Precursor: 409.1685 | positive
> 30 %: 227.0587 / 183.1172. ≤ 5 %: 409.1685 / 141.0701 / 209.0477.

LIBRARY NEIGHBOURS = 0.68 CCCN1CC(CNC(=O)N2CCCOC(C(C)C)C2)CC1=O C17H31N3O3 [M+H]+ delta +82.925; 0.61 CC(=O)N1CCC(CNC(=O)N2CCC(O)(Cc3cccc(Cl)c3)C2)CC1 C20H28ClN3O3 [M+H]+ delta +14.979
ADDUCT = [M+H]+
FORMULA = C24H25ClN2O2
PRECURSOR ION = C24H26ClN2O2+
FRAGMENTS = 227.0587 C10H12ClN2O2+, 183.1172 C14H15+, 141.0701 C11H9+
CLASS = Benzenoids / Naphthalenes
SMILES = CC(C)(Cc1ccc2ccccc2c1)NCC(O)COc1cccc(Cl)c1C#N
INSTRUMENT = Orbitrap ID-X
COLLISION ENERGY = 20% (normalized)
